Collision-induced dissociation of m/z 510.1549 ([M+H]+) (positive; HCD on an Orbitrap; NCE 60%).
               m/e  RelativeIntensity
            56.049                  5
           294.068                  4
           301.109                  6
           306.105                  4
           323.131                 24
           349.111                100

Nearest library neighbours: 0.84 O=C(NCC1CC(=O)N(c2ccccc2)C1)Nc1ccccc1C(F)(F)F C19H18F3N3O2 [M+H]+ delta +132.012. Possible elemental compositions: C26H19F4N5O2 (+0.3 ppm), C26H27F4NOS2 (+1.2 ppm), C19H31ClF3NO7S (+2.8 ppm), C23H21ClFN9O2 (-2.9 ppm), C18H26ClF6N5OS (+5.0 ppm); 201 CHNOPSFCl formulas within 5 ppm. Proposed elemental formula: C26H19F4N5O2. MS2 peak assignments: 349.111 C19H14FN4O2+. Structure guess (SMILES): c1c(NC(=O)Nc2cccc(C(F)(F)F)c2)ccc(-c2ccc(-c3ncc(C)[nH]3)c3c2CNC3=O)c1F.
